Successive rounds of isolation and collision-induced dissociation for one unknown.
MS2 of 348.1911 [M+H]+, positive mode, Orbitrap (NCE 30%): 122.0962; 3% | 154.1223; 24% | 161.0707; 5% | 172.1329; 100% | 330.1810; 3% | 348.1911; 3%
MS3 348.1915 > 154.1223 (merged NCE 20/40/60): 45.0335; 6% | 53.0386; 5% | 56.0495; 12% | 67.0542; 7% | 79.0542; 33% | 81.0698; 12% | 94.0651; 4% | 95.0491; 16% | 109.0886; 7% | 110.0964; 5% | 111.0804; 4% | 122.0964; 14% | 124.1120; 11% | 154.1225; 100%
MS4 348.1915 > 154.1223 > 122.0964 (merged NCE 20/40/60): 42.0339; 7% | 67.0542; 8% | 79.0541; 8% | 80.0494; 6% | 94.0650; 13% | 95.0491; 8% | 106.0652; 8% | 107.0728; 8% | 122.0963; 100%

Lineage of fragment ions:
C18H26N3O4+ -(C9H10N2O3)-> C9H16NO+ -(CH4O)-> C8H12N+
Question: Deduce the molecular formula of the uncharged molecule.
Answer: C18H25N3O4
Question: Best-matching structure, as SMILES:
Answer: COCC1(O)CCN(C(C)C(=O)N2CC(=O)Nc3ccccc32)CC1
